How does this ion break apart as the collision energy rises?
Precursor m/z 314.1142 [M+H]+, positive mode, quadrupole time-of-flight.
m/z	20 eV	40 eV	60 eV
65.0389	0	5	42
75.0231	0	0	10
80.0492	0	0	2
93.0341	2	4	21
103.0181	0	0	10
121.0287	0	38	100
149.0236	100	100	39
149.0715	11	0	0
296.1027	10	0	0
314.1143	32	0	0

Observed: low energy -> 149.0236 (C8H5O3+) base peak; high energy -> 121.0287 (C7H5O2+) base peak.
{"fragments": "296.1027 C16H14N3O3+; 149.0715 C8H9N2O+; 149.0236 C8H5O3+; 121.0287 C7H5O2+; 103.0181 C7H3O+; 93.0341 C6H5O+; 75.0231 C6H3+; 65.0389 C5H5+", "formula": "C16H15N3O4", "smiles": "Cc1noc(C23CC(CN2C(=O)c2cccc(C(=O)O)c2)C3)n1", "name": "3-[1-(3-methyl-1,2,4-oxadiazol-5-yl)-2-azabicyclo[2.1.1]hexane-2-carbonyl]benzoic acid"}
